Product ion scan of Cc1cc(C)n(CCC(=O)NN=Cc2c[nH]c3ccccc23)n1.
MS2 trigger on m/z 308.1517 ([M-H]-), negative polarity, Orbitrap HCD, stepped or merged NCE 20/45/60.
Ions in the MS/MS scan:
308.1518 (1000)
212.0825 (302)
158.0718 (26)
143.0608 (225)
141.0452 (653)
116.0500 (78)
95.0609 (208)
95.0245 (23)
41.9981 (130)
